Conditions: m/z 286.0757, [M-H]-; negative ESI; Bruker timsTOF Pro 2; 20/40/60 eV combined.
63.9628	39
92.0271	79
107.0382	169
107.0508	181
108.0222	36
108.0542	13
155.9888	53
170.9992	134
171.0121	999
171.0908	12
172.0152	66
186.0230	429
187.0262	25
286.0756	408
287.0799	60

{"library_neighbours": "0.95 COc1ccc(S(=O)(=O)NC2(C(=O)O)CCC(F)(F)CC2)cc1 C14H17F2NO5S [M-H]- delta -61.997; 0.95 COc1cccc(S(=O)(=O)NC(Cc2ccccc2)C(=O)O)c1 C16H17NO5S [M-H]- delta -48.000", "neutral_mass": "287.0827", "formula": "C12H17NO5S", "precursor_ion": "C12H16NO5S-", "fragments": "186.0230 C7H8NO3S-, 171.0121 C7H7O3S-, 170.9992 C6H5NO3S-, 155.9888 C6H4O3S-, 107.0508 C7H7O-, 92.0271 C6H4O-, 63.9628 O2S-", "rdbe": "5", "smiles": "COc1ccc(S(=O)(=O)NC(C(=O)O)C(C)C)cc1"}
